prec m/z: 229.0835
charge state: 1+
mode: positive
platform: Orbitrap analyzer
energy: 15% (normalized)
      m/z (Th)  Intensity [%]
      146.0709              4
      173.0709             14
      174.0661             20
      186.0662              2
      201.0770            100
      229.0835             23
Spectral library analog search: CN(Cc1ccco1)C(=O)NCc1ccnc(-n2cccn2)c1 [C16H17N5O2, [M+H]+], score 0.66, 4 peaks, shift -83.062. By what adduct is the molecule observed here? [M+H]+. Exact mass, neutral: 228.0760. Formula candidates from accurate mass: C7H17O6P (-0.2 ppm), C10H8N6O (+1.2 ppm), C7H17FN2OS2 (-1.8 ppm), C9H12F4O2 (-4.9 ppm); 10 CHNOPSFCl formulas within 5 ppm. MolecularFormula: C10H8N6O. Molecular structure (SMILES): Cc1cccn2c(=O)c(-c3nn[nH]n3)cnc12. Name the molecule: Pemirolast.
